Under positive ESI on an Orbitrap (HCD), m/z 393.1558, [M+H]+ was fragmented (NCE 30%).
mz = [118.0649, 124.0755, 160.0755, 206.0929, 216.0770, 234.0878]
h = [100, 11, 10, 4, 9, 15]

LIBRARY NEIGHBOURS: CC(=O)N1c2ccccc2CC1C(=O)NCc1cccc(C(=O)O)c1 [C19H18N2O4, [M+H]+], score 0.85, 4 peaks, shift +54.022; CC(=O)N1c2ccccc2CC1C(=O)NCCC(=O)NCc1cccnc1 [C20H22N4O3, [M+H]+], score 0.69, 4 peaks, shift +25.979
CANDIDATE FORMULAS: C21H20N4O4 (+0.2 ppm), C19H28ClF2O2P (+0.4 ppm), C15H25ClF4N2O3 (-1.2 ppm), C11H29N4O7PS (-2.4 ppm); 68 CHNOPSFCl formulas within 5 ppm
FORMULA: C21H20N4O4
SMILES: COc1ccccc1NC(=O)Cc1noc(C2Cc3ccccc3N2C(C)=O)n1
